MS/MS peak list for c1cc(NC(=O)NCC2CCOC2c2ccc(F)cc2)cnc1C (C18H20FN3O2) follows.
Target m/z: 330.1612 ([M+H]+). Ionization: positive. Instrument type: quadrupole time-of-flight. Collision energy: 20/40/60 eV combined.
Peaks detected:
High (30-100%):
135.056 [C7H7N2O+]
Mid (5-30%):
109.076 [C6H9N2+] 330.162 [C18H21FN3O2+]
Low (0-5%):
80.050 [C5H6N+] 92.050 [C6H6N+] 107.061 [C6H7N2+] 119.024 [C6H3N2O+] 164.082 [C8H10N3O+]
